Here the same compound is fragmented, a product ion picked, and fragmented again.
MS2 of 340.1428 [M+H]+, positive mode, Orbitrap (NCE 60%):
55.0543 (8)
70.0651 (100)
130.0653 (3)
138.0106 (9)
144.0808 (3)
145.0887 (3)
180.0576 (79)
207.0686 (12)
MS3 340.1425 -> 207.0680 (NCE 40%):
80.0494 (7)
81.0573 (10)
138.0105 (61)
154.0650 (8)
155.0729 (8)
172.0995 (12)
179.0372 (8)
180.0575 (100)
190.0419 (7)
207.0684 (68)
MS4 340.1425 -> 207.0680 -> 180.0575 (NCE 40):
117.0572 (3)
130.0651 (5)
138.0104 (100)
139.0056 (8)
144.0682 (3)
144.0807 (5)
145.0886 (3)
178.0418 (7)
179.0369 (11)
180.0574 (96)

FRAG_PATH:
C16H23ClN3O3+ -(C5H11NO3)-> C11H12ClN2+ -(CHN)-> C10H11ClN+
1. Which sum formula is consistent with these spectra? C16H22ClN3O3
2. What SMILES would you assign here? CCC(CO)NC(=O)NC1CCCN(c2ccccc2Cl)C1=O
